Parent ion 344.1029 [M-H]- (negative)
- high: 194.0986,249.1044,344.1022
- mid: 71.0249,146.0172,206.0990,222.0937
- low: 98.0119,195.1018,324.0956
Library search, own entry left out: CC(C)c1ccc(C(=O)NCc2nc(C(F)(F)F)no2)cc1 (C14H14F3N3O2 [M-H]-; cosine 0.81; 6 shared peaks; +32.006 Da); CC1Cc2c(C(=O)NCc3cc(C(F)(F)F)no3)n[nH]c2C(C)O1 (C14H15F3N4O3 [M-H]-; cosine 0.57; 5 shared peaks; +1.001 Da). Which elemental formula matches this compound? C15H15F4N3O2. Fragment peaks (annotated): 324.0956 C15H13F3N3O2-; 206.0990 C12H13FNO-; 194.0986 C11H13FNO-; 146.0172 C4H2F2N3O-; 71.0249 C2H3N2O-. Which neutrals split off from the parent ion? FH (hydrogen fluoride) to 324.0956. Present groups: amide, benzene ring, trifluoromethyl, aryl fluoride. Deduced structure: n1oc(CNC(=O)CC(C)Cc2cccc(F)c2)nc1C(F)(F)F. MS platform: Bruker timsTOF Pro 2. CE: 20 eV. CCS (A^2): 177.1.
